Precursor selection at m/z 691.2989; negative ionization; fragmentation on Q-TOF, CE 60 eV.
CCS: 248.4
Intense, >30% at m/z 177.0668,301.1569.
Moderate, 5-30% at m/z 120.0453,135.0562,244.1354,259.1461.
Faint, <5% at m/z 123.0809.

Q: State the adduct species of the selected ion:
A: [2M-H]-
Q: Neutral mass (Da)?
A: 346.1529
Q: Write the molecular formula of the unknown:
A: C18H22N2O5
Q: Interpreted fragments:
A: 301.1569 C17H21N2O3-; 177.0668 C9H9N2O2-; 135.0562 C7H7N2O-
Q: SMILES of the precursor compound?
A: CN1C(=O)COc2ccc(NC(=O)C3(C(=O)O)C(C)(C)C3(C)C)cc21
